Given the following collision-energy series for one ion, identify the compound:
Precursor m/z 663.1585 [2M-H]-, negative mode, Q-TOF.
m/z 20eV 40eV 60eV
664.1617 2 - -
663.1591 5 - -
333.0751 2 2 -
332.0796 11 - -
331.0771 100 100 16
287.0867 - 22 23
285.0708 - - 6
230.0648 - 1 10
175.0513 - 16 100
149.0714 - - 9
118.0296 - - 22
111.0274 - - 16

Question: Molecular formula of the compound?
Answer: C16H16N2O4S
Question: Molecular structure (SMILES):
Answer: Cc1cc(C(=O)Nc2cccc(C(=O)NCC(=O)O)c2)sc1C
Question: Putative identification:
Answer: 2-{[3-(4,5-dimethylthiophene-2-amido)phenyl]formamido}acetic acid
